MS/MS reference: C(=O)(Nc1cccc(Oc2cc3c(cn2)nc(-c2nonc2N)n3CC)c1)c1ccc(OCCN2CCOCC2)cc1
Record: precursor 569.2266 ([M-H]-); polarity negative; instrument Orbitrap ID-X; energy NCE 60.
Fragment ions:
s [> 30 %]	396.109 / 412.104
m [5–30 %]	368.077 / 378.098 / 353.103 / 276.051 / 394.093 / 249.065
